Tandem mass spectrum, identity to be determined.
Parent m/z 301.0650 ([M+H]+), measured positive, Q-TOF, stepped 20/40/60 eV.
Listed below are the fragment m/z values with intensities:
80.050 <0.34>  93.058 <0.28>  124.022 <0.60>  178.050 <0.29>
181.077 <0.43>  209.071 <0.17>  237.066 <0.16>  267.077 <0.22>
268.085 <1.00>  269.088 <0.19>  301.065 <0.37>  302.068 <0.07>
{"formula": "C15H12N2O3S", "smiles": "COC(=O)c1ccc2nc(SCc3ccncc3)oc2c1"}
